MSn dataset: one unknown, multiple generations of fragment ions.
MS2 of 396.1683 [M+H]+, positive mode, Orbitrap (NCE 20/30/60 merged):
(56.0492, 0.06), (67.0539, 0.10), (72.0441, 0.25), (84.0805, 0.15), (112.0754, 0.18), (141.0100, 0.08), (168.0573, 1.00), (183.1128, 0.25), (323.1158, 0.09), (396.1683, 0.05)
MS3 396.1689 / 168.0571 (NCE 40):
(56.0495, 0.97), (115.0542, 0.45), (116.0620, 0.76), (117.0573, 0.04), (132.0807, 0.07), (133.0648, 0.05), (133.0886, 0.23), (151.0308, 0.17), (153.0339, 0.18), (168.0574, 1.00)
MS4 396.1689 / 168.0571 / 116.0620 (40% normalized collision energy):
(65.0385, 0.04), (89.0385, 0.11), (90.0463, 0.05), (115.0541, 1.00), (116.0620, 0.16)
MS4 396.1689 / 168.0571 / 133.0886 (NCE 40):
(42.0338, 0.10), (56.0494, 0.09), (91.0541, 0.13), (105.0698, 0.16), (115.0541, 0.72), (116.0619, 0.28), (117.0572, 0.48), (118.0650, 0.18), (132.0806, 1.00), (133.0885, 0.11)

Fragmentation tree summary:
C19H27ClN3O4+, minus C10H16N2O4 gives C9H11ClN+, minus ClH3N gives C9H8+
C19H27ClN3O4+, minus C10H16N2O4 gives C9H11ClN+, minus Cl gives C9H11N+
Anyone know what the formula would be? C19H26ClN3O4
Predicted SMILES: CCC(NC(=O)C1CCN(C(=O)N(C)C)CC1)(C(=O)O)c1ccc(Cl)cc1
